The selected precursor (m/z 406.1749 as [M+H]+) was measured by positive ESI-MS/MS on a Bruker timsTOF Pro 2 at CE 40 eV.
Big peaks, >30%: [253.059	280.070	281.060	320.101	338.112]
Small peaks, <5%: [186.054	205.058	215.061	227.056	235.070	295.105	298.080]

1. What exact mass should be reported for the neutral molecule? 405.1664
2. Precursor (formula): C21H23F3N3O2+
3. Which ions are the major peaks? 320.101 C16H13F3N3O+, 280.070 C13H9F3N3O+, 253.059 C12H8F3N2O+
4. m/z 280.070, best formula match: C13H9F3N3O+
5. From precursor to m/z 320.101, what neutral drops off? C5H10O
6. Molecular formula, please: C21H22F3N3O2
7. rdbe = 11
8. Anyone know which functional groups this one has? amide; benzene ring; trifluoromethyl
9. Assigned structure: C=CCN(C(=O)c1nn(-c2ccccc2C(F)(F)F)c(C)cc1=O)C1CCCC1
